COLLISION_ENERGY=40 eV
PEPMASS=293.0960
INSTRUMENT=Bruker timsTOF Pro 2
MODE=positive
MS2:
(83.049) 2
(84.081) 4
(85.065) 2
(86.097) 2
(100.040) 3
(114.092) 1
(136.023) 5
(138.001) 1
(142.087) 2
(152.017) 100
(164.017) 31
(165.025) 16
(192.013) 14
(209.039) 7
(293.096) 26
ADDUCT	[M+H]+
NEUTRAL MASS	292.0882
PRECURSOR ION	C14H17N2O3S+
FRAGMENTS	209.039 C9H9N2O2S+, 192.013 C9H6NO2S+, 165.025 C8H7NOS+, 164.017 C8H6NOS+, 152.017 C7H6NOS+
FORMULA	C14H16N2O3S
RDBE	8
GROUPS	amide, pyridine, thiophene
SMILES	O=C(Cn1ccc(=O)c2sccc21)NCC1CCCO1
NAME	2-{7-oxo-4H,7H-thieno[3,2-b]pyridin-4-yl}-N-[(oxolan-2-yl)methyl]acetamide
